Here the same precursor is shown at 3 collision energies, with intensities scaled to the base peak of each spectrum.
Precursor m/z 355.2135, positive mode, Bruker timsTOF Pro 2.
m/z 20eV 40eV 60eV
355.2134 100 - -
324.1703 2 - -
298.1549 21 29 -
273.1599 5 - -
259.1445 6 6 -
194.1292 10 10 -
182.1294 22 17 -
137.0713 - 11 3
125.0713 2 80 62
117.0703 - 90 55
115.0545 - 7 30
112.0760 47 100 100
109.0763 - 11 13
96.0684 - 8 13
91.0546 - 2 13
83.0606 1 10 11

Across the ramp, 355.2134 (C20H27N4O2+) is the base peak at the low end and 112.0760 (C6H10NO+) at the high end.
Adduct: [M+H]+
Fragments: 298.1549 C17H20N3O2+, 182.1294 C9H16N3O+, 137.0713 C7H9N2O+, 125.0713 C6H9N2O+, 117.0703 C9H9+, 115.0545 C9H7+, 112.0760 C6H10NO+, 109.0763 C6H9N2+
Formula: C20H26N4O2
Smiles: c1cccc(C2(C(=O)NCC3OCCN(C)C3c3cncn3C)CC2)c1
